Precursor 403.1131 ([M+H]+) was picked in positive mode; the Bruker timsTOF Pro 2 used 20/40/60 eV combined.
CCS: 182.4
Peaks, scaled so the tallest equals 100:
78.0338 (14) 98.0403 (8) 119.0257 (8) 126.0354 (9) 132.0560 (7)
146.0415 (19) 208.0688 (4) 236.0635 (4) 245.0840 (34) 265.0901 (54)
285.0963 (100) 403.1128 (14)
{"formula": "C18H13F3N6O2", "smiles": "N#Cc1ccc(C(=O)N2CCC(c3nc(-c4ccccn4)no3)(C(F)(F)F)C2)[nH]1"}
